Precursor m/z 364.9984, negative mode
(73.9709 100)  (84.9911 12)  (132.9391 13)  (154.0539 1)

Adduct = [M-H]-
Candidate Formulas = C13H10ClF3N2O3S (+1.1 ppm), C8H14Cl2F2N6S2 (-2.7 ppm), C14H13Cl2FO6 (-4.5 ppm), C14H8F5O4P (-6.4 ppm), C10H8F2N4O7S (-6.8 ppm); 176 CHNOPSFCl formulas within 10 ppm
Formula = C13H10ClF3N2O3S
Fragments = 132.9391 C3ClNOS-; 84.9911 CF3O-
Smiles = CN(Cc1ccc(OC(F)(F)F)cc1)C(=O)c1snc(O)c1Cl
Instrument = Bruker timsTOF Pro 2
Collision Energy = 60 eV
Ccs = 180.6
